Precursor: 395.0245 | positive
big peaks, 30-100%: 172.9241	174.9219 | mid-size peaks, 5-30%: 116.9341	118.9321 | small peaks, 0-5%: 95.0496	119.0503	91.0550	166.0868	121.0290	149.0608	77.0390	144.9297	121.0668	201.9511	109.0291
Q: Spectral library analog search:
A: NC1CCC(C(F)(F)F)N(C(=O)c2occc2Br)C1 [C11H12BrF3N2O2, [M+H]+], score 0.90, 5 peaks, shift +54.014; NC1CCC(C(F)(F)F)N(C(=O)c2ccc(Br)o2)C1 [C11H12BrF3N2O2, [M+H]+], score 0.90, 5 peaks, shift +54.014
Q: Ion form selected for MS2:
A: [M+H]+
Q: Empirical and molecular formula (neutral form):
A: C16H15BrN2O5
Q: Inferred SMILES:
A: O=C(CNC(=O)c1ccc(Br)o1)NCC1COc2ccccc2O1
Q: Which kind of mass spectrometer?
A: Bruker timsTOF Pro 2
Q: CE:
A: 60 eV
Q: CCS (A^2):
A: 172.6
